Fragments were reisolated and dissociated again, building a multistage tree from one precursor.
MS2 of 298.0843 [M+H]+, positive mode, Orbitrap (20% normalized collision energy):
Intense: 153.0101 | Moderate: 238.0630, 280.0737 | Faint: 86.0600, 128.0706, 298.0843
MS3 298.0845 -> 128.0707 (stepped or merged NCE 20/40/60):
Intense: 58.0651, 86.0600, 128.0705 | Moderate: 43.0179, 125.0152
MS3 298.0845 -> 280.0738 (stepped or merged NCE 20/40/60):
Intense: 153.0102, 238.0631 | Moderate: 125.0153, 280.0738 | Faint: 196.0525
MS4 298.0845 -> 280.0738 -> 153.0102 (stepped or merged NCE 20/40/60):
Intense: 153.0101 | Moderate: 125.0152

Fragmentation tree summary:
C14H17ClNO4+ -(C8H7ClO2)-> C6H10NO2+
C14H17ClNO4+ -(H2O)-> C14H15ClNO3+ -(C6H9NO2)-> C8H6ClO+
Determine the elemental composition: C14H16ClNO4
Which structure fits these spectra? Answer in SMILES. OC(=O)CC1COCCN1C(=O)c1cccc(C)c1Cl
